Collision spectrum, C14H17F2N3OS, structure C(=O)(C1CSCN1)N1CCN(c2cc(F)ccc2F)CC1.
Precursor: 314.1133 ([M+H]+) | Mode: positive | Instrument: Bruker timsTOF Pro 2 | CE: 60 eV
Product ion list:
88.022 <1.000>
156.062 <0.316>
140.031 <0.206>
109.045 <0.149>
90.038 <0.088>
168.062 <0.053>
127.035 <0.043>
136.056 <0.042>
Ion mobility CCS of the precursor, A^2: 176.8
